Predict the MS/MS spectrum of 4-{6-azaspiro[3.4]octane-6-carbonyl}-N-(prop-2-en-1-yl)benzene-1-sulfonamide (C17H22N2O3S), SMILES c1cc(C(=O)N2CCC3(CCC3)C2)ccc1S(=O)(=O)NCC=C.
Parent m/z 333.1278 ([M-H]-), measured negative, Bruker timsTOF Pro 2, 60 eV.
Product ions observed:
92.0250 26 C6H4O-
96.0116 3 CH6NO2S-
120.0109 35 C3H6NO2S-
186.0863 20
186.0927 20 C12H12NO-
201.1025 100
202.0862 49
229.1364 24
241.1334 16
